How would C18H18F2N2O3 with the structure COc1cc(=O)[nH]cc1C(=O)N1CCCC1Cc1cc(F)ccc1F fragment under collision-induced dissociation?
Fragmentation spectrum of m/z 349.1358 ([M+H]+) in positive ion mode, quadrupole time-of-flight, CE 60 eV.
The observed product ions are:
[96.0447,0.21](C5H6NO+) [108.0453,0.12] [124.0400,0.58] [125.0241,0.13] [127.0364,1.00](C7H5F2+) [133.0458,0.17] [152.0352,0.60](C7H6NO3+) [153.0519,0.24](C9H7F2+)
